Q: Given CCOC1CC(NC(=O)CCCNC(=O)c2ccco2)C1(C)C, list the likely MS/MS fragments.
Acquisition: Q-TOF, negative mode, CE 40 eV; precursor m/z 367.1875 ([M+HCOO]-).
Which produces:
strong (>30%): 321.183 [C17H25N2O4-] 178.051 [C9H8NO3-] 110.025 [C5H4NO2-]
medium (5-30%): 311.199 [C16H27N2O4-] 150.055 [C8H8NO2-] 134.058 84.046 [C4H6NO-] 82.031 [C4H4NO-]
CCS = 192.9
